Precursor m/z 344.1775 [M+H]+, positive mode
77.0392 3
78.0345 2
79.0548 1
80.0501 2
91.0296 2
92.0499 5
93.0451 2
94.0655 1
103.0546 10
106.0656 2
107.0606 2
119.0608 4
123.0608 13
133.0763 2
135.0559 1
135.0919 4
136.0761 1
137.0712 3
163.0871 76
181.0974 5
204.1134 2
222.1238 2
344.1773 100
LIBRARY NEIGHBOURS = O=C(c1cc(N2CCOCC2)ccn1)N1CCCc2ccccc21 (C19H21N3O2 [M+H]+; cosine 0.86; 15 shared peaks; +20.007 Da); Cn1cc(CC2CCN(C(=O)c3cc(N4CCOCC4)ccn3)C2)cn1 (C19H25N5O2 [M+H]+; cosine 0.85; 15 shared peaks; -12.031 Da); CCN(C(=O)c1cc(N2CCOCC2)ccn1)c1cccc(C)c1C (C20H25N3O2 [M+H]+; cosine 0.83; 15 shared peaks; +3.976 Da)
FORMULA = C19H22FN3O2
FRAGMENTS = 163.0871 C9H11N2O+; 137.0712 C7H9N2O+; 135.0919 C8H11N2+; 123.0608 C8H8F+; 119.0608 C7H7N2+; 103.0546 C8H7+
SMILES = CN(CCc1ccc(F)cc1)C(=O)c1cc(N2CCOCC2)ccn1
INSTRUMENT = Bruker timsTOF Pro 2
COLLISION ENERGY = stepped 20/40/60 eV
CCS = 179.5
